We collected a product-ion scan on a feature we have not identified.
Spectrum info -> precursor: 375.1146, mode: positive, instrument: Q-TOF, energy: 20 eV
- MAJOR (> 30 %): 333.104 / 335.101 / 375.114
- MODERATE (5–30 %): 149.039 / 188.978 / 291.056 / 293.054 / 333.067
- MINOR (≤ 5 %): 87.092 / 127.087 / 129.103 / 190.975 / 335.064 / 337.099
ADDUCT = [M+H]+
FORMULA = C16H23ClN2O4S
SMILES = CCCOc1cc(C)c(Cl)cc1S(=O)(=O)N1CCN(C(C)=O)CC1
